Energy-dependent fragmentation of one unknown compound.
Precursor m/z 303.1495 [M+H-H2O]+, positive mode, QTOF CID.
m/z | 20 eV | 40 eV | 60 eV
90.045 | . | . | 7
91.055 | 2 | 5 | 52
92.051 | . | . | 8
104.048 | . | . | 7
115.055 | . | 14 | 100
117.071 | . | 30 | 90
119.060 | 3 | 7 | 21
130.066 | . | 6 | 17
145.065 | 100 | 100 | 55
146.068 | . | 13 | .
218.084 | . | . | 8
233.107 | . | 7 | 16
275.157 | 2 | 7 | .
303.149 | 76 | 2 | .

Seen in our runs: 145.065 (C10H9O+) tops the low-energy scan, 115.055 (C9H7+) tops the high-energy scan.
{"fragments": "233.107 C16H13N2+, 145.065 C10H9O+, 130.066 C9H8N+, 119.060 C7H7N2+, 117.071 C9H9+, 115.055 C9H7+, 91.055 C7H7+", "formula": "C20H20N2O2", "smiles": "O=C(Nc1ccccc1N1CCCC1=O)c1ccc2c(c1)CCC2"}
